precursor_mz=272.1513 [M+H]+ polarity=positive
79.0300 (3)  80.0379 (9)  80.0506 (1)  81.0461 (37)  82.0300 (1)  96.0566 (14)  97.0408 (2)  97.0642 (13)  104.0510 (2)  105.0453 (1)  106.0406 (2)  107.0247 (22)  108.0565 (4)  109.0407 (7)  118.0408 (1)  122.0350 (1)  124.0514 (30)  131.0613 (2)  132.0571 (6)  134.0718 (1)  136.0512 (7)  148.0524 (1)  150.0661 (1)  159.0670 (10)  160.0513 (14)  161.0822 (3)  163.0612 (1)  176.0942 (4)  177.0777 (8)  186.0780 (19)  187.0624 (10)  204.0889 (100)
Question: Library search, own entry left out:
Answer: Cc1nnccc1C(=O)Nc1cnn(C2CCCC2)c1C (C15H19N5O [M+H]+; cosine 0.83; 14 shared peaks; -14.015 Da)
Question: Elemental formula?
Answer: C14H17N5O
Question: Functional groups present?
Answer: amide; pyrazole
Question: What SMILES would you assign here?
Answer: Cc1c(NC(=O)c2ccnnc2)cnn1C1CCCC1
Question: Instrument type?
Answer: Bruker timsTOF Pro 2
Question: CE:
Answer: 40 eV
Question: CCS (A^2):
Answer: 171.3
